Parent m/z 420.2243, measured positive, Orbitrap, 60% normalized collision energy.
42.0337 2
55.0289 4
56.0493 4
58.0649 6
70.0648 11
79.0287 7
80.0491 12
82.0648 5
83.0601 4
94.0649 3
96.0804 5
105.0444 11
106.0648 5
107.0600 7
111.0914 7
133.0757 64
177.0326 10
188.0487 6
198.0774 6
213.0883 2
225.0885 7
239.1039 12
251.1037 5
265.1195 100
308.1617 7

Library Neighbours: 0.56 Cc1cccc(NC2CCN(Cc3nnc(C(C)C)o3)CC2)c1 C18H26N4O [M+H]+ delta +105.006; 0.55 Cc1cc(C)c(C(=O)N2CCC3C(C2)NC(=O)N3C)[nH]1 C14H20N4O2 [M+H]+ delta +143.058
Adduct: [M+H]+
Candidate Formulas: C15H32F3N5O3S (-1.8 ppm), C12H33N7O7S (+1.9 ppm), C21H25N9O (-2.8 ppm); 42 CHNOPSFCl formulas within 5 ppm
Formula: C21H25N9O
Groups: tertiary amine, pyridine
Smiles: CC(C)c1noc(CN2CCCN(c3ccc4nnc(-c5cccnc5)n4n3)CC2)n1
